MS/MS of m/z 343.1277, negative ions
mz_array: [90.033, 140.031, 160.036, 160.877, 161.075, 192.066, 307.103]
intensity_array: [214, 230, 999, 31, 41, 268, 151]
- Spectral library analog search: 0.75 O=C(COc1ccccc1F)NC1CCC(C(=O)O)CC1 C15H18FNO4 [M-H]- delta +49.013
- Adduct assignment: [M-H]-
- Write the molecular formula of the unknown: C16H19F3N2O3
- Identify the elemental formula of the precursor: C16H18F3N2O3-
- Assign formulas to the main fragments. 140.031 C7H4F2N-
- Enter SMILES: Cc1ncc(C(F)(F)F)cc1C(=O)N1CCCC(CC(=O)O)CC1
- Name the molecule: 2-{1-[2-methyl-5-(trifluoromethyl)pyridine-3-carbonyl]azepan-4-yl}acetic acid
- Instrument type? Bruker timsTOF Pro 2
- CE: 40 eV
- CCS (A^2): 187.1
